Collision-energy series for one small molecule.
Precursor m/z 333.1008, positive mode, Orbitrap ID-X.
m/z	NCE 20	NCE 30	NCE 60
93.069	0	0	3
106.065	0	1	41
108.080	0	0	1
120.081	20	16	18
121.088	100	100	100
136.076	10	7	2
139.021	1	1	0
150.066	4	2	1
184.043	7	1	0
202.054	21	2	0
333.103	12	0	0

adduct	[M+H]+
formula	C15H16N4O3S
smiles	Cc1ccc(NS(=O)(=O)c2cc3c(=O)n(C)ncn3c2)cc1C
name	N-(3,4-DIMETHYLPHENYL)-2-METHYL-1-OXO-1H,2H-PYRROLO[1,2-D][1,2,4]TRIAZINE-7-SULFONAMIDE
